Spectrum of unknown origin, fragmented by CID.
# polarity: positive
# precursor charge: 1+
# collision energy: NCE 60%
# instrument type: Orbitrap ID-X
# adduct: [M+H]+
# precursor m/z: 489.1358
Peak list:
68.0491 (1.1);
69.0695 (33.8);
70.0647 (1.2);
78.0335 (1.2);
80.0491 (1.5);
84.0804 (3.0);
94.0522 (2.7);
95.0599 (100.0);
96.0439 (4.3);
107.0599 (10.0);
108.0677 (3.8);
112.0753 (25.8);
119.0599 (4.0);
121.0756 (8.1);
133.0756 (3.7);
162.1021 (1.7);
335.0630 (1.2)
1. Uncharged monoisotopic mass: 488.1300
2. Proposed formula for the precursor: C21H25N6O4S2+
3. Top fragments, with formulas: 121.0756 C7H9N2+, 119.0599 C7H7N2+, 112.0753 C6H10NO+, 108.0677 C6H8N2+, 107.0599 C6H7N2+, 96.0439 C5H6NO+, 95.0599 C5H7N2+, 69.0695 C5H9+
4. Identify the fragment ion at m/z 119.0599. C7H7N2+
5. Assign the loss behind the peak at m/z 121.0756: C14H16N4O4S2
6. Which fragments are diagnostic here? 84.0804 = tetrahydropyridinium (piperidine type)
7. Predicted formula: C21H24N6O4S2
8. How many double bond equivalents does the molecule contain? 13
9. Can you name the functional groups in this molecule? amide, aniline nitrogen, sulfonamide, pyridine, piperidine, piperazine, thiophene
10. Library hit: 1-({4-[5-(PIPERIDINE-1-CARBONYL)-1,3,4-OXADIAZOL-2-YL]THIOPHEN-2-YL}SULFONYL)-4-(PYRIDIN-2-YL)PIPERAZINE
11. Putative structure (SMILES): O=C(c1nnc(-c2csc(S(=O)(=O)N3CCN(c4ccccn4)CC3)c2)o1)N1CCCCC1
